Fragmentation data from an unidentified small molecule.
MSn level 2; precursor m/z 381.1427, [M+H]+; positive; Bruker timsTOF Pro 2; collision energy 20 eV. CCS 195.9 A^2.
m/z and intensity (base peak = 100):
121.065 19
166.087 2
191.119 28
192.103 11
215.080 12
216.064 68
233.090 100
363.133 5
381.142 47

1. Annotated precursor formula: C19H20F3N2O3+
2. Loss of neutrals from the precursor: H2O (water) to 363.133
3. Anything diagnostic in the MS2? 121.065 = methoxybenzyl
4. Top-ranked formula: C19H19F3N2O3
5. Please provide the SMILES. COc1ccc(CC(=O)NCCNC(=O)c2ccc(C(F)(F)F)cc2)cc1
